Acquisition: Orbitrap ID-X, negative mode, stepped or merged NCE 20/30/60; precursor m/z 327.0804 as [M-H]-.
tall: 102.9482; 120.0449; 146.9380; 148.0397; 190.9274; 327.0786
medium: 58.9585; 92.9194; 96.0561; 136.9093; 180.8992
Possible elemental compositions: C12H23Cl2N2O2P (+0.8 ppm), C13H20F3O2PS (+0.9 ppm), C17H16N2O3S (-1.5 ppm), C12H16F4N2O2S (+2.5 ppm), C11H22Cl2N4OS (-4.5 ppm); 41 CHNOPSFCl formulas within 5 ppm
Chemical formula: C17H16N2O3S
Groups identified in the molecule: amide; benzene ring; thiophene
Report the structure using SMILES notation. s1ccc(C2(CNC(=O)Cn3c(=O)oc4ccccc43)CC2)c1
